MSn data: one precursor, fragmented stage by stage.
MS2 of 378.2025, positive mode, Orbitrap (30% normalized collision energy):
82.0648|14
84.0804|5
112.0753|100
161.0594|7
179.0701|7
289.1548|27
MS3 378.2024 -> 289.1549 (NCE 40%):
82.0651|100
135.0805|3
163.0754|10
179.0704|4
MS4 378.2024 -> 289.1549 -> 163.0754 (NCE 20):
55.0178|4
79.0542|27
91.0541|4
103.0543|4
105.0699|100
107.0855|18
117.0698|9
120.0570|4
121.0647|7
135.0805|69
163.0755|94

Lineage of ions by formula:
C19H28N3O5+ -(C3H7NO2)-> C16H21N2O3+ -(C6H10N2O)-> C10H11O2+
Ion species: [M+H]+
Molecular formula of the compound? C19H27N3O5
Proposed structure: COc1cc(C(=O)O)ccc1CCNC(=O)C1CCN(C(=O)N(C)C)CC1
